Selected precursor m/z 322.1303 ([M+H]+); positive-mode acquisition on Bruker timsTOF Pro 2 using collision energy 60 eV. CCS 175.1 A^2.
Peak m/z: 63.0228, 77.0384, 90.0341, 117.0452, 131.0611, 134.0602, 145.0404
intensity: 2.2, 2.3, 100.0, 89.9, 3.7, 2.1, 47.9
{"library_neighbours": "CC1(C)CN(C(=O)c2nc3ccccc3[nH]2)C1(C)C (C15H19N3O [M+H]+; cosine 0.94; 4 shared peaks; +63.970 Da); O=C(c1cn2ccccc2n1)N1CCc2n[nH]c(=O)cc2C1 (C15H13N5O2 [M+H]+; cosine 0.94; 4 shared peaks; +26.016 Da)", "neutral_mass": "321.1226", "candidate_formulas": "C14H24FNO2S2 (-0.7 ppm), C17H15N5O2 (+1.4 ppm), C12H15F4N5O (+5.5 ppm); 47 CHNOPSFCl formulas within 10 ppm", "formula": "C17H15N5O2", "fragments": "145.0404 C8H5N2O+, 131.0611 C8H7N2+, 117.0452 C7H5N2+", "groups": "amide, benzene ring, furan, pyrazole", "smiles": "[nH]1nc(-c2ccc(C)o2)c(C)c1NC(=O)c1cccc2cn[nH]c12"}
